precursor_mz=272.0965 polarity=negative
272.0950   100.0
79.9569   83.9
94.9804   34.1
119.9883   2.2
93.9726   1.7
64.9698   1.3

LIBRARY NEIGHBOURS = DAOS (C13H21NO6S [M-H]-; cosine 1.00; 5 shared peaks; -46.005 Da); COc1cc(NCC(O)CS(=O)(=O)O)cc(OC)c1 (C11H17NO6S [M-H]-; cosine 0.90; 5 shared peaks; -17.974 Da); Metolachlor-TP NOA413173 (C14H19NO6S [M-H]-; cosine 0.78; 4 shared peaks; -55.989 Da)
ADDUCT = [M-H]-
CANDIDATE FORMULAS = C12H19NO4S (+1.1 ppm), C10H21F2NOS2 (+1.9 ppm), C9H20FNO5S (-3.1 ppm), C14H21Cl2N (-4.9 ppm); 12 CHNOPSFCl formulas within 5 ppm
FORMULA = C12H19NO4S
FRAGMENTS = 94.9804 CH3O3S-; 79.9569 O3S-
CLASS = Benzenoids > Benzene and substituted derivatives > Toluenes
SMILES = CCN(CC(O)CS(=O)(=O)O)c1cccc(C)c1
NAME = N-Ethyl-N-(2-hydroxy-3-sulfopropyl)-3-toluidine
INSTRUMENT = Orbitrap ID-X
COLLISION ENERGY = stepped or merged NCE 20/45/60
